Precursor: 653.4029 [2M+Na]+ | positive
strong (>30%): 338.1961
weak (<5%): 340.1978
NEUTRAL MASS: 315.2059
FORMULA: C17H25N5O
PRECURSOR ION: C34H50N10NaO2+
FRAGMENTS: 338.1961 C17H25N5NaO+
INSTRUMENT: Bruker timsTOF Pro 2
COLLISION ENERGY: 40 eV
CCS: 252.2
